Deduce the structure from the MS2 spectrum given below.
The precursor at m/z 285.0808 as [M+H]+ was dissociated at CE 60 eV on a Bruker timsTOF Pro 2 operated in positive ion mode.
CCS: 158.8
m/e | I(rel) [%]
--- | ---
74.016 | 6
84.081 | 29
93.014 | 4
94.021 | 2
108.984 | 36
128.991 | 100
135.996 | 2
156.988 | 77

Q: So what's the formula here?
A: C13H14ClFN2O2
Q: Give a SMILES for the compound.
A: O=C(NC1CCCCNC1=O)c1ccc(Cl)cc1F
